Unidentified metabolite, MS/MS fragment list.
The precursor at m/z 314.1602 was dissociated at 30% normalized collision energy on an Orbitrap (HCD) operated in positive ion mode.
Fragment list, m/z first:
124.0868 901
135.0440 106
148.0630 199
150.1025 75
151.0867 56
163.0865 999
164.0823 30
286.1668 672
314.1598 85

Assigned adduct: [M+H]+. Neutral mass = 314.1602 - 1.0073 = 313.1529 Da.
For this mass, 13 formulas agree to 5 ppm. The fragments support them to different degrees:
C11H20ClN9 -0.3 ppm, 74%
C16H19N5O2 -3.0 ppm, 100%
C8H21ClFN9O -4.0 ppm, 65%
Peak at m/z 286.1668: consistent with C15H20N5O+ from C16H19N5O2, impossible for C11H20ClN9.
Looks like C16H19N5O2 is the answer: fragments fit, -3.0 ppm, RDBE 10.
Annotated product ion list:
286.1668 C15H20N5O+, loss of carbon monoxide (CO)
164.0823 C8H10N3O+, loss of C8H10N2O
163.0865 C9H11N2O+, loss of C7H9N3O
151.0867 C8H11N2O+, loss of C8H9N3O
150.1025 C8H12N3+, loss of C8H8N2O2
148.0630 C8H8N2O+, loss of C8H12N3O
124.0868 C6H10N3+, loss of C10H10N2O2
Pretty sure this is COc1cc(N2CCN(c3nc(C)cc(C)n3)CC2=O)ccn1 - formula checks out as C16H19N5O2.
